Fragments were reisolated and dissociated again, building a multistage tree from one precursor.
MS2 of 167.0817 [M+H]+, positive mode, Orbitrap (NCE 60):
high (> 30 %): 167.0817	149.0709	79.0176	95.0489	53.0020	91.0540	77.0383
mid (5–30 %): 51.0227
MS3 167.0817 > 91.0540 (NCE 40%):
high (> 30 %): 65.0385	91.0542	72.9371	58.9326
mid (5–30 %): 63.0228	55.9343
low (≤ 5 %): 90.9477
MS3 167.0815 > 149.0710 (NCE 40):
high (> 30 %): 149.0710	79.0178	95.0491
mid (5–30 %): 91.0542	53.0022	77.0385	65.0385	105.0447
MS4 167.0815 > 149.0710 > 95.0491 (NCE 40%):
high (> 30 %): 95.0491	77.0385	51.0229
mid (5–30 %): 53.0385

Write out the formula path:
C8H11N2O2+ -(H2O)-> C8H9N2O+ -(C2H2N2)-> C6H7O+
1. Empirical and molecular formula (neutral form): C8H10N2O2
2. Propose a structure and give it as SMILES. O=C(O)c1cc2n(n1)CCCC2
3. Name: 4,5,6,7-Tetrahydropyrazolo[1,5-a]pyridine-2-carboxylic acid
